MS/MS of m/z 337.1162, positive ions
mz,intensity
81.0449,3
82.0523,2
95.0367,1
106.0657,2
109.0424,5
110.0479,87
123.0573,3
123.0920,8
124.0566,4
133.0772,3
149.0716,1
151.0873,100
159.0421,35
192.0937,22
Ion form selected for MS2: [M+H]+. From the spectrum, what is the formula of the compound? C17H15F3N2O2. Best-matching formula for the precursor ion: C17H16F3N2O2+. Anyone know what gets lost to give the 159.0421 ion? C9H10N2O2. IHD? 10. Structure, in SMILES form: CC1CN(C(=O)Cc2cccc(C(F)(F)F)c2)c2cccnc2O1. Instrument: Bruker timsTOF Pro 2. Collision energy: 40 eV. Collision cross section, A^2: 170.8.
